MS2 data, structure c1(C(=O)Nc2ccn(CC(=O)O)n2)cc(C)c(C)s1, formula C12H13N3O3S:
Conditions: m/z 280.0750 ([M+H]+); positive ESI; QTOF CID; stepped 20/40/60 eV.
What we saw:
strong (>30%): 113.0423 [C6H9S+] 122.0353 [C5H4N3O+] 139.0216 [C7H7OS+] 280.0756 [C12H14N3O3S+]
medium (5-30%): 67.0541 77.0383 79.0540 111.0266 [C6H7S+] 115.0381 141.0189 168.0408 [C6H6N3O3+] 262.0648 [C12H12N3O2S+]
